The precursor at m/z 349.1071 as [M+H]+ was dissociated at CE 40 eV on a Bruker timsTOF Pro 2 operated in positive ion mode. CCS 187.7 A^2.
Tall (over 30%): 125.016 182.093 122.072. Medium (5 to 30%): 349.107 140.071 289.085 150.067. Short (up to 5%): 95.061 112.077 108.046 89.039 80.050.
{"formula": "C16H17ClN4O3", "groups": "ester; amide; methoxy; benzene ring; aryl chloride", "smiles": "COC(=O)C1CCn2c(nnc2C(=O)NCc2ccc(Cl)cc2)C1"}
